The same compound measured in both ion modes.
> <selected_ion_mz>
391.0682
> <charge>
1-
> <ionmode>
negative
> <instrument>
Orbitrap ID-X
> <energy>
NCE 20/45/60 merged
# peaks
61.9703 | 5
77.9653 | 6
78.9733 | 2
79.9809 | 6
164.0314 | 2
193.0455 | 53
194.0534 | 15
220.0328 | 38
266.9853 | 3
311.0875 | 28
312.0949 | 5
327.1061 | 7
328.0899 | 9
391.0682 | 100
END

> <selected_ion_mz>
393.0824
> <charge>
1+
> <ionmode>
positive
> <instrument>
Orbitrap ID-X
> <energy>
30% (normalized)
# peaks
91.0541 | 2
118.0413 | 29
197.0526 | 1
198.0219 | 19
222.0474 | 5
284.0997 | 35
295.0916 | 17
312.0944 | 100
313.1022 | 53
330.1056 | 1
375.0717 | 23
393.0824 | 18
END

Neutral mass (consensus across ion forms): 392.0755 from 391.0682 as [M-H]-; 392.0751 from 393.0824 as [M+H]+
- Give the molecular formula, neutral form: C17H14F2N4O3S
- Main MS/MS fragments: from the [M-H]- precursor, 311.0875 C17H11F2N3O-; 220.0328 C10H4F2N3O-; 194.0534 C9H6F2N3-; 79.9809 H2NO2S-; 77.9653 NO2S-
- Deduced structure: NS(=O)(=O)Cc1ccc(C(=O)Nc2cc(-c3cc(F)cc(F)c3)[nH]n2)cc1
